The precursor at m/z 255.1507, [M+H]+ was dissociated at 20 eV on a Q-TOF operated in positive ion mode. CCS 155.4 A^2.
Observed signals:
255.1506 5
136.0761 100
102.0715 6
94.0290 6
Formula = C13H19FN2O2
Fragments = 136.0761 C8H10NO+, 102.0715 C5H9FN+, 94.0290 C5H4NO+
Groups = amide; alcohol; pyrrolidine
Smiles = CC(C)n1cccc1C(=O)N1CC(F)CC1CO
